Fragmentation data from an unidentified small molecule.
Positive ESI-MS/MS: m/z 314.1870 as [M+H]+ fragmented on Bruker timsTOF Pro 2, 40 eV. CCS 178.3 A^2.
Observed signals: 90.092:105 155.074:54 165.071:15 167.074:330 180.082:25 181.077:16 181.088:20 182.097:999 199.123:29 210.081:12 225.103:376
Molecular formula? C18H23N3O2. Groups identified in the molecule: alcohol; urea; benzene ring; pyridine. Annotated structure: CCC(CO)NC(=O)NC(C)c1ccc(-c2cccnc2)cc1.
